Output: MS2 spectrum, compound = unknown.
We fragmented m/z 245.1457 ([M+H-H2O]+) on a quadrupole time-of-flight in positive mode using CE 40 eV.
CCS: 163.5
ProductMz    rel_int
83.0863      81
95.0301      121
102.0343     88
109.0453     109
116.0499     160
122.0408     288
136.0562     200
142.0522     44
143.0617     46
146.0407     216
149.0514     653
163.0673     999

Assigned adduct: [M+H-H2O]+. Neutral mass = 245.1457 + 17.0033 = 262.1490 Da.
10 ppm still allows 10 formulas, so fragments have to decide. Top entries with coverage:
C12H20F2N2O2 -1.1 ppm, 8%
C13H24FO2P -3.1 ppm, 6%
C15H19FN2O +3.2 ppm, 93%
C14H24ClFO -3.7 ppm, 3%
C12H23FN2OS -9.6 ppm, 6%
We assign C15H19FN2O, which fits the MS/MS peaks best (+3.2 ppm; RDBE = 7).
Identify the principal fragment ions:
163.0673 C9H8FN2+, loss of C6H10
149.0514 C8H6FN2+, loss of C7H12
146.0407 C9H5FN+, loss of C6H13N
136.0562 C8H7FN+, loss of C7H11N
122.0408 C7H5FN+, loss of C8H13N
Portions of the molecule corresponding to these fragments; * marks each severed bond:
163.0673 *C(*)CNc1cccc(F)c1C#N
149.0514 *CNc1cccc(F)c1C#N
122.0408 *c1cccc(F)c1C#N
ID: N#Cc1c(F)cccc1NCC(O)C1CCCCC1  FORMULA: C15H19FN2O
